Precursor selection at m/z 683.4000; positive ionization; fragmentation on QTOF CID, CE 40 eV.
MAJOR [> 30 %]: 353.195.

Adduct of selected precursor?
[2M+Na]+
Give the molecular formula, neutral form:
C18H26N4O2
